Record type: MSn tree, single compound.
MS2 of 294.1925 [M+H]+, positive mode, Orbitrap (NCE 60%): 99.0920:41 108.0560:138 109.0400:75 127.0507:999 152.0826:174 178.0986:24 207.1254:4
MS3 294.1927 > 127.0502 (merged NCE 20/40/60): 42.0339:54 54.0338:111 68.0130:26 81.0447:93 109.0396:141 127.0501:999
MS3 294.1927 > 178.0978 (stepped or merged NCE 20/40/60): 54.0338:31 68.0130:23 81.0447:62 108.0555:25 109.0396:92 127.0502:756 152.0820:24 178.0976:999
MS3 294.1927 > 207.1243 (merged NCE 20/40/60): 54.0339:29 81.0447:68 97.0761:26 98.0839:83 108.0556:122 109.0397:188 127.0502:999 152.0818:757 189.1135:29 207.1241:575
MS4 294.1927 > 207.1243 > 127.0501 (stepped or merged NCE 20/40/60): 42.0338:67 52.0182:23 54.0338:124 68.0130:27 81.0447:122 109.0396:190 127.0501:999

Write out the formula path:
C14H24N5O2+ -(C5H12N2O)-> C9H12N3O+
C14H24N5O2+ -(C4H9NO)-> C10H15N4O+
{"formula": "C14H23N5O2", "smiles": "C1CN(CC(=O)NC(C)C)CCN1C(=O)c1cn(C)cn1"}
